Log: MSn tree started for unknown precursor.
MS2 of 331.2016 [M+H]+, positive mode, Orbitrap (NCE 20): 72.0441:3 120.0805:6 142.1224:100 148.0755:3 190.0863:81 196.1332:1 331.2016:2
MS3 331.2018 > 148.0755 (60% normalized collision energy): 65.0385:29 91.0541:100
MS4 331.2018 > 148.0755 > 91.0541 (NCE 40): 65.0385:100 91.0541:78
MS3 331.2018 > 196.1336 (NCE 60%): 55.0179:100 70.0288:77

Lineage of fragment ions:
C19H27N2O3+ -(C10H17NO2)-> C9H10NO+ -(C2H3NO)-> C7H7+
C19H27N2O3+ -(C8H9NO)-> C11H18NO2+
1. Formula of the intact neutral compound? C19H26N2O3
2. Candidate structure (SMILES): C(CNC(=O)Cc1ccccc1)C(=O)N1CCOC2CCCCC21
